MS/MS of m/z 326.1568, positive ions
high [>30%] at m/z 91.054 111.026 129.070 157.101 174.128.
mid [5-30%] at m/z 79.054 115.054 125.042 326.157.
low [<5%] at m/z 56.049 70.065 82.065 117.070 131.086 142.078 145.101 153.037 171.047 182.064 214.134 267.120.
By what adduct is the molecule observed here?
[M+H]+
Formula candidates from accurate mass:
C20H23NOS (-1.6 ppm), C14H22F3NO4 (-1.8 ppm), C7H19F4N7O3 (+3.0 ppm), C11H22F2N5O2P (+4.9 ppm); 15 CHNOPSFCl formulas within 5 ppm
Which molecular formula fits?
C20H23NOS
Can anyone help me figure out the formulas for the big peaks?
174.128 C12H16N+, 157.101 C12H13+, 129.070 C10H9+, 125.042 C7H9S+, 115.054 C9H7+, 111.026 C6H7S+, 91.054 C7H7+, 79.054 C6H7+
RDB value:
10
Q: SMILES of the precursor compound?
Cc1ccsc1CCC(=O)N1CC2(CC(c3ccccc3)C2)C1
Record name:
3-(3-methylthiophen-2-yl)-1-{6-phenyl-2-azaspiro[3.3]heptan-2-yl}propan-1-one
Which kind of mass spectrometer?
Orbitrap ID-X
Energy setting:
NCE 30
